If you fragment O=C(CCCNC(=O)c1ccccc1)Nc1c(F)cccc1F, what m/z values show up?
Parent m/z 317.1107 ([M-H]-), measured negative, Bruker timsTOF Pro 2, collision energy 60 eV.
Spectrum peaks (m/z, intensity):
128.032 100 C6H4F2N-
88.019 30 C6H2N-
108.025 11 C6H3FN-
150.035 3
136.020 2
